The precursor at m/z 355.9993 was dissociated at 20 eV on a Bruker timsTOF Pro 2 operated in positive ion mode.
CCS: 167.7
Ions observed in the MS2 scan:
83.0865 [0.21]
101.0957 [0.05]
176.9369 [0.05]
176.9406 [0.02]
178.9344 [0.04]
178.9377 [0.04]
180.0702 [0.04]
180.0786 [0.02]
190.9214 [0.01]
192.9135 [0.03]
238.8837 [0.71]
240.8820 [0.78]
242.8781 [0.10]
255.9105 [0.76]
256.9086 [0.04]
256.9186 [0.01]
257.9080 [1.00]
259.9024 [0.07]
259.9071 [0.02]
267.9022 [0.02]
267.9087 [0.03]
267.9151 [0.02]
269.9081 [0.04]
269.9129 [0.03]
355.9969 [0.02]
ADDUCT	[M+H]+
FORMULA	C11H18BrNO3S2
PRECURSOR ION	C11H19BrNO3S2+
FRAGMENTS	255.9105 C5H7BrNO2S2+; 238.8837 C5H4BrO2S2+; 83.0865 C6H11+
GROUPS	alcohol, sulfonamide, thiophene, aryl bromide
SMILES	Cc1cc(S(=O)(=O)NC(CO)C(C)(C)C)sc1Br
NAME	5-bromo-N-[(2S)-1-hydroxy-3,3-dimethylbutan-2-yl]-4-methylthiophene-2-sulfonamide
